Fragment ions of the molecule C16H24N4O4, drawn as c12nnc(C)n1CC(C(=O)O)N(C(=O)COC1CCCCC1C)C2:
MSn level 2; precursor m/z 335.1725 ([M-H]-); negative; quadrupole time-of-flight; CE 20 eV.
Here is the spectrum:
[137.083, 10], [196.134, 80], [291.182, 100], [335.172, 11]
